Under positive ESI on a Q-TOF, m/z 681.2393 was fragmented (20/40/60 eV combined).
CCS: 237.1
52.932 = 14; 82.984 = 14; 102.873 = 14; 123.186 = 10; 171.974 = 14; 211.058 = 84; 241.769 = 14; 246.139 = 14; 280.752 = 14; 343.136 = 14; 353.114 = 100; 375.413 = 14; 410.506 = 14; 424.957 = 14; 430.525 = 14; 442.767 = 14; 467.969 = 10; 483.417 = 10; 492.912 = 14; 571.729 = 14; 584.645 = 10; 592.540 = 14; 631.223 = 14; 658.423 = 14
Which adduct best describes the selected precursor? [2M+Na]+
Monoisotopic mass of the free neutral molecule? 329.1239
Provide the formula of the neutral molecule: C16H18F3NO3
SMILES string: O1CCCC1COc1ccccc1C(=O)N1CC(C(F)(F)F)C1
